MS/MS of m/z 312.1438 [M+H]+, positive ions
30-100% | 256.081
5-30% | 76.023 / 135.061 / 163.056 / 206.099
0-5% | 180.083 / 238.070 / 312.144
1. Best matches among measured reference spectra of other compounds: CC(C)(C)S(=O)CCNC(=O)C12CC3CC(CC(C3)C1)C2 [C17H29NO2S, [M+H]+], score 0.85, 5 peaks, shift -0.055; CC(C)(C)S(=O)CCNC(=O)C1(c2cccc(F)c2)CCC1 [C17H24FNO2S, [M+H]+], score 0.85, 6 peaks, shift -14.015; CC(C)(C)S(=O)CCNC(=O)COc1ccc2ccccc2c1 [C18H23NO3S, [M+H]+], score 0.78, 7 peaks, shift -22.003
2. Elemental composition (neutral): C16H22FNO2S
3. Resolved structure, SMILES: CC(C)(C)S(=O)CCNC(=O)C1(c2ccc(F)cc2)CC1
4. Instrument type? Bruker timsTOF Pro 2
5. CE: 20 eV
6. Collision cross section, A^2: 174.8
